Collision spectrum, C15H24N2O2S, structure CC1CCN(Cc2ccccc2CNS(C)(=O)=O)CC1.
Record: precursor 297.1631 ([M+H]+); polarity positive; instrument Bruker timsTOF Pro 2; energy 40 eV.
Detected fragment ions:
peakList <- data.frame(m_z = c(91.0543, 98.0967, 100.1123, 105.0702, 118.0655, 120.0804, 198.0588, 202.1595),
  height = c(11, 2, 5, 11, 100, 6, 2, 2))
Ion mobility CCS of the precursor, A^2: 162.1
